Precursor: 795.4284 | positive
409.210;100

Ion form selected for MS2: [2M+Na]+. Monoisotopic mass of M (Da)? 386.2206. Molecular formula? C22H30N2O4. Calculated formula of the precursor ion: C44H60N4NaO8+. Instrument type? Bruker timsTOF Pro 2. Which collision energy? stepped 20/40/60 eV. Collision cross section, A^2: 286.4.
